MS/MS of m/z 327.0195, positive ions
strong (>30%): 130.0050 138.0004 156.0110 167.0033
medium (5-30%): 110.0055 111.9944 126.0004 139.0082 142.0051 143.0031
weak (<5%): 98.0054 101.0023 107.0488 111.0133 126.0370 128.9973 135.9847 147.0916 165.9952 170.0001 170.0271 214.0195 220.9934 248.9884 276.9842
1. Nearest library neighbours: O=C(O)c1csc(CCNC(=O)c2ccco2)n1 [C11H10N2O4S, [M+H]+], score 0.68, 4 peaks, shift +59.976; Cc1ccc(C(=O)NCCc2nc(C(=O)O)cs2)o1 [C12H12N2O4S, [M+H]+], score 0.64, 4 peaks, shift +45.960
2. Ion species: [M+H]+
3. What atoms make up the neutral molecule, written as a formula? C13H11ClN2O4S
4. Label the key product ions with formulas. 220.9934 C10H6ClN2S+; 156.0110 C6H6NO2S+; 142.0051 C6H5ClNO+; 138.0004 C6H4NOS+; 130.0050 C5H5ClNO+; 126.0004 C5H4NOS+; 111.9944 C5H3ClN+; 110.0055 C5H4NS+
5. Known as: methyl 3-({[(5-chloro-3-pyridinyl)oxy]acetyl}amino)-2-thiophenecarboxylate
6. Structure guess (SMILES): COC(=O)c1sccc1NC(=O)COc1cncc(Cl)c1
7. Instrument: Orbitrap ID-X
8. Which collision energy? 60% (normalized)
